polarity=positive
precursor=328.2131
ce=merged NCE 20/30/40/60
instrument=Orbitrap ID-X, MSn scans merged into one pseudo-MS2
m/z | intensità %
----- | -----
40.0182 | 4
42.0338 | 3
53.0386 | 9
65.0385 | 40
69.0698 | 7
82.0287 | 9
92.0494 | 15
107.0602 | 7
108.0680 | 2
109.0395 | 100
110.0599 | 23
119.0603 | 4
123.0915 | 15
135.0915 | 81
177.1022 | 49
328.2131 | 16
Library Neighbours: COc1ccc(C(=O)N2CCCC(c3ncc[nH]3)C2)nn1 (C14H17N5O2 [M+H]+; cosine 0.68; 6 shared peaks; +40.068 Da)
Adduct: [M+H]+
Formula: C18H25N5O
Rdbe: 9
Smiles: Cc1c(C(=O)NCc2ncccc2N(C)C)cnn1C1CCCC1
